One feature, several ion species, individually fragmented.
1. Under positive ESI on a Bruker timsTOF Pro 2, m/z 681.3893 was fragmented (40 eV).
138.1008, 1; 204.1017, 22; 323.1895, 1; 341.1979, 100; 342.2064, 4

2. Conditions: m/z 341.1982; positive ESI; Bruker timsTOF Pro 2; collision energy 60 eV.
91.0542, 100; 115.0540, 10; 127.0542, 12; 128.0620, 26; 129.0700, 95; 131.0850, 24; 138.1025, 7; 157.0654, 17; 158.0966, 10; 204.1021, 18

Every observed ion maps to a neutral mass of 340.1910 from 681.3893 as [2M+H]+, 340.1909 from 341.1982 as [M+H]+.
FORMULA: C19H24N4O2
FRAGMENTS: from the [2M+H]+ precursor, 341.1979 C19H25N4O2+, 204.1017 C12H14NO2+
SMILES: O=C(O)C1CN(Cc2nnc3n2CCCCC3)CC1c1ccccc1
